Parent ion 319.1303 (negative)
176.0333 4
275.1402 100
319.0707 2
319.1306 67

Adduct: [M-H]-
Neutral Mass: 320.1372
Candidate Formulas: C15H26FO2PS (+0.2 ppm), C16H20N2O5 (+1.1 ppm), C14H25O6P (-4.1 ppm), C14H19F3N2O3 (+8.7 ppm); 46 CHNOPSFCl formulas within 10 ppm
Formula: C16H20N2O5
Fragments: 275.1402 C15H19N2O3-
Neutral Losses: CO2 (carbon dioxide) to 275.1402
Smiles: O=C(O)CC1CCCCN1C(=O)c1coc2c1C(=O)NCCC2
Instrument: Bruker timsTOF Pro 2
Collision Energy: 20 eV
Ccs: 181.7
